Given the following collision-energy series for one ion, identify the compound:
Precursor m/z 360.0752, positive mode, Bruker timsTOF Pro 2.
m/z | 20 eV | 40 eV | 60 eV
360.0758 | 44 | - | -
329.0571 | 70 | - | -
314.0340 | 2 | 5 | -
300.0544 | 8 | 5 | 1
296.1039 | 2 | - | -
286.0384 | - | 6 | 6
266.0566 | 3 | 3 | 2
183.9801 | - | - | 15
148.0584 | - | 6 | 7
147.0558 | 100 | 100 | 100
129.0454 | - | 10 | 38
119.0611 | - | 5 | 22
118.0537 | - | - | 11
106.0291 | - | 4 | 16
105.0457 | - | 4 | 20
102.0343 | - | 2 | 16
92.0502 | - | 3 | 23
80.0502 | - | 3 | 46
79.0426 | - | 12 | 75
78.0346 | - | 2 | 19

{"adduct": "[M+H]+", "fragments": "329.0571 C16H12ClN3O3+; 147.0558 C8H7N2O+; 129.0454 C8H5N2+; 119.0611 C7H7N2+; 102.0343 C7H4N+; 80.0502 C5H6N+; 79.0426 C5H5N+; 78.0346 C5H4N+", "formula": "C17H14ClN3O4", "smiles": "COc1cc(NC(=O)c2cc(-c3cccnc3)on2)c(OC)cc1Cl", "name": "N-(4-chloro-2,5-dimethoxyphenyl)-5-(pyridin-3-yl)-1,2-oxazole-3-carboxamide"}
